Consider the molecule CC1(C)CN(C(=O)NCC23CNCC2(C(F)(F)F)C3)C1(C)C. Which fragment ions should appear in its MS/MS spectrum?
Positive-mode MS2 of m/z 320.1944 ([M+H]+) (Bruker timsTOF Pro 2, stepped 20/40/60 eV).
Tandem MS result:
| m/z | rel. int. |
|---|---|
| 94.0661 | 4 |
| 97.0454 | 4 |
| 144.0630 | 6 |
| 162.0534 | 12 |
| 164.0691 | 68 |
| 207.0750 | 100 |
| 236.1016 | 53 |
| 320.1952 | 86 |
